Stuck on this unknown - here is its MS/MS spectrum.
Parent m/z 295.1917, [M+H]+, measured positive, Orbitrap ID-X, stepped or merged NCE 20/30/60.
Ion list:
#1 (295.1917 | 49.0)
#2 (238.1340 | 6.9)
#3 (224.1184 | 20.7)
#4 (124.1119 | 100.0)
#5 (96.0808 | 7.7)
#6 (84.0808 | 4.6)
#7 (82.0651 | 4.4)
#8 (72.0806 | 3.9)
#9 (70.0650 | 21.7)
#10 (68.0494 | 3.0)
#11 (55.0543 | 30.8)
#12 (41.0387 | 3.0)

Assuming [M+H]+, subtracting the adduct gives 295.1917 - 1.0073 = 294.1844 Da for the neutral.
Entry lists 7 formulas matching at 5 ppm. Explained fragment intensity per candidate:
C18H22N4 -0.1 ppm, 100%
C8H20F2N10 +1.3 ppm, 100%
C10H26N6O2S +2.1 ppm, 100%
Fragment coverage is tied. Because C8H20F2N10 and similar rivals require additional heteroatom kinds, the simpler C18H22N4 is chosen (-0.1 ppm; RDBE 10).
Diagnostic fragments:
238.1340 C15H16N3+, loss of C3H7N
224.1184 C14H14N3+, loss of C4H9N
124.1119 C8H14N+, loss of C10H9N3
96.0808 C6H10N+, loss of C12H13N3
84.0808 C5H10N+, loss of C13H13N3; tetrahydropyridinium (piperidine type)
70.0650 C4H8N+, loss of C14H15N3
55.0543 C4H7+, loss of C14H16N4
Q: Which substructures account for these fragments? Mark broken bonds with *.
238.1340 *CCC(CC*)Nc1cnc(-c2ccccc2)cn1
124.1119 *C1CCN(C2CC2)CC1
The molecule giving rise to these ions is c1ccc(-c2cnc(NC3CCN(C4CC4)CC3)cn2)cc1 (C18H22N4).
